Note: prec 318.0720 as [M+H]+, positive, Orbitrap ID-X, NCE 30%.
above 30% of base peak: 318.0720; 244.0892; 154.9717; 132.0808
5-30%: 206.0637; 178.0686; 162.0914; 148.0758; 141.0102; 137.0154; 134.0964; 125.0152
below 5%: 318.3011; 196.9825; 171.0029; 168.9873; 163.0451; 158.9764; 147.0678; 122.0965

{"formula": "C17H16ClNOS", "precursor_ion": "C17H17ClNOS+", "fragments": "244.0892 C15H15ClN+, 154.9717 C7H4ClS+, 132.0808 C9H10N+", "diagnostic_ions": "125.0152 = chlorobenzyl", "groups": "lactam, thioether, benzene ring, aryl chloride", "smiles": "Cc1cc(C)cc(N2C(=O)CSC2c2ccccc2Cl)c1"}
